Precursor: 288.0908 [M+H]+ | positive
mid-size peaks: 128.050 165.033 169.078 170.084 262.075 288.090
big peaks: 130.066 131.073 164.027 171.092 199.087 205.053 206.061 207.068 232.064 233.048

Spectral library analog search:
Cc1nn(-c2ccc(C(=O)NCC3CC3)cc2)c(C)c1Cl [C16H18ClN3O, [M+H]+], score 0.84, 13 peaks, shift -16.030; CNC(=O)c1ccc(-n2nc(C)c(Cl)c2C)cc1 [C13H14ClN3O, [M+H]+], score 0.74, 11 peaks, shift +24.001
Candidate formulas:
C12H15ClFN3O2 (-0.6 ppm), C14H19Cl2NO (-2.9 ppm), C15H14ClN3O (+3.4 ppm), C8H17NO10 (-6.0 ppm), C13H18FNOS2 (+7.5 ppm); 34 CHNOPSFCl formulas within 10 ppm
Assigned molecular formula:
C15H14ClN3O
Detected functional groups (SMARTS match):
amide, benzene ring, pyrazole, aryl chloride, alkyne
Compound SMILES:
C#CCNC(=O)c1ccc(-n2nc(C)c(Cl)c2C)cc1
Instrument:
Bruker timsTOF Pro 2
Energy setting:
40 eV
